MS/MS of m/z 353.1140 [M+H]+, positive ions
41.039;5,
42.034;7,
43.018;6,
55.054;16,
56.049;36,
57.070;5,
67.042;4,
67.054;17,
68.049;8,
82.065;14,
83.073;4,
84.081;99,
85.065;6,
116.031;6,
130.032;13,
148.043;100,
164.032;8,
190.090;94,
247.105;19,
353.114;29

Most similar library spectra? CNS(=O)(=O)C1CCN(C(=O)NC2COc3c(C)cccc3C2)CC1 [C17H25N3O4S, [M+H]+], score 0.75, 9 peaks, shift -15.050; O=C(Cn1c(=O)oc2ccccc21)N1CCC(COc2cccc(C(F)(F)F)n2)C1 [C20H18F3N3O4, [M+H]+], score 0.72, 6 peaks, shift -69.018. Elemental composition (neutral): C14H19F3N2O3S. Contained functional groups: sulfonamide; pyridine; pyrrolidine; trifluoromethyl. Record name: 2-{[1-(propane-2-sulfonyl)pyrrolidin-3-yl]methoxy}-6-(trifluoromethyl)pyridine. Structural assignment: CC(C)S(=O)(=O)N1CCC(COc2cccc(C(F)(F)F)n2)C1. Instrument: Orbitrap ID-X, MSn scans merged into one pseudo-MS2. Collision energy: merged NCE 20/30/40/60.
